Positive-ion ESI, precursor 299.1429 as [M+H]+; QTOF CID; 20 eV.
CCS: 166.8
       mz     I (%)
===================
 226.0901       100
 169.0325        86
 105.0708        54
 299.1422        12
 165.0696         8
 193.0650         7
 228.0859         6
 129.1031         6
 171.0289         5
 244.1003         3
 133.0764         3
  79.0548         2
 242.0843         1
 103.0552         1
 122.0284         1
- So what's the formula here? C14H22N2O3S
- Structure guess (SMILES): CCNC(=O)CN(CC)S(=O)(=O)c1ccc(C)cc1C
